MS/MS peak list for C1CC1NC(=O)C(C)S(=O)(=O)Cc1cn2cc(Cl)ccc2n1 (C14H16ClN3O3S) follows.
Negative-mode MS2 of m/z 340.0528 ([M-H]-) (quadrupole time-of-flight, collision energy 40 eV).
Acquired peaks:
**above 30% of base peak** 127.0067; 193.0544
**5-30%** 126.0109; 165.0215 [C8H6ClN2-]; 193.0592
**below 5%** 63.9618 [O2S-]; 93.0011 [C2H5O2S-]
CCS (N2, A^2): 177.7
